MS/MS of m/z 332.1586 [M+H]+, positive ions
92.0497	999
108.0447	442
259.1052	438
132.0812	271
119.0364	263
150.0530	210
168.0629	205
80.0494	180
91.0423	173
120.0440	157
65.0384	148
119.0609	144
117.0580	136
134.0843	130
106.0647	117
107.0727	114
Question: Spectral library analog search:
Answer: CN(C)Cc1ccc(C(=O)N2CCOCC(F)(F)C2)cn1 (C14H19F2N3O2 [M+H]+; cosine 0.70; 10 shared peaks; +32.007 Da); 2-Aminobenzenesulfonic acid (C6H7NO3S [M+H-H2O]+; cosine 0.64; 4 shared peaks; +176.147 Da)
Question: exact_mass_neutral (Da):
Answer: 331.1508
Question: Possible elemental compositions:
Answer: C10H18FN9O3 (-1.0 ppm), C15H20F3N3O2 (+1.7 ppm), C11H22N7O3P (-2.6 ppm), C18H17N7 (-9.7 ppm); 43 CHNOPSFCl formulas within 10 ppm
Question: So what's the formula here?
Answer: C15H20F3N3O2
Question: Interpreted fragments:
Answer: 259.1052 C12H14F3N2O+; 150.0530 C6H7F3N+; 119.0364 C7H5NO+; 108.0447 C6H6NO+; 92.0497 C6H6N+
Question: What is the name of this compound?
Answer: 1-{6-[(dimethylamino)methyl]pyridine-3-carbonyl}-3-(trifluoromethyl)piperidin-3-ol
Question: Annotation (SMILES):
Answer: CN(C)Cc1ccc(C(=O)N2CCCC(O)(C(F)(F)F)C2)cn1
Question: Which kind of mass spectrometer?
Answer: Bruker timsTOF Pro 2
Question: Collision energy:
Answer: 60 eV
Question: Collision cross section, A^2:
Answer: 178.0
